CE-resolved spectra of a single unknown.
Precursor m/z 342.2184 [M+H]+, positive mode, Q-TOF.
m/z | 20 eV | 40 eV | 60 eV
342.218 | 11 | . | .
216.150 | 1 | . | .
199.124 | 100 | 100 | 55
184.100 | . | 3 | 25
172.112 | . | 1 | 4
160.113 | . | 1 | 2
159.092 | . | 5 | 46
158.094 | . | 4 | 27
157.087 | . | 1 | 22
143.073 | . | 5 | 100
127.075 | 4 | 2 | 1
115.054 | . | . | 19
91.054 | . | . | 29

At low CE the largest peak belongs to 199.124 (C13H15N2+); by high CE, 143.073 (C10H9N+) is largest.
- Top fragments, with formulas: 199.124 C13H15N2+, 184.100 C12H12N2+, 159.092 C10H11N2+, 157.087 C11H11N+, 143.073 C10H9N+, 91.054 C7H7+
- What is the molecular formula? C20H27N3O2
- Name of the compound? N-{1-[4-(3,5-dimethyl-1H-pyrazol-1-yl)phenyl]ethyl}-3-(oxolan-2-yl)propanamide
- Structure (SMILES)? Cc1cc(C)n(-c2ccc(C(C)NC(=O)CCC3CCCO3)cc2)n1
